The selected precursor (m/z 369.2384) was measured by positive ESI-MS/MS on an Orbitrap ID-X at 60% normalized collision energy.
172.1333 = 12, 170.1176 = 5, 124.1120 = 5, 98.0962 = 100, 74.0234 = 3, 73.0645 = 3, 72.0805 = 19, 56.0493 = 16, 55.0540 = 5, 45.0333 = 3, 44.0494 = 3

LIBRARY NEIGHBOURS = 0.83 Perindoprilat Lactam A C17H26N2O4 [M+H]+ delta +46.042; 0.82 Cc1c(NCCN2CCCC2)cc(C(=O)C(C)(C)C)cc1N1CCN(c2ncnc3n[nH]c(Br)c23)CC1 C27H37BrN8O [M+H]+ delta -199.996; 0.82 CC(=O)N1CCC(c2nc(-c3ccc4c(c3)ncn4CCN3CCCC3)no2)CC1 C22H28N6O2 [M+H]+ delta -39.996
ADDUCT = [M+H]+
CANDIDATE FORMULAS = C19H32N2O5 (0.0 ppm), C18H38FO2PS (-0.8 ppm), C19H38ClFOS (-1.3 ppm), C12H32N8O3S (-1.9 ppm); 20 CHNOPSFCl formulas within 5 ppm
FORMULA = C19H32N2O5
RDBE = 5
CLASS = Carboxylic acids and derivatives / Amino acids, peptides, and analogues
SMILES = CCCC(NC(C)C(=O)N1C(C(=O)O)CC2CCCCC21)C(=O)OCC
NAME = Perindopril
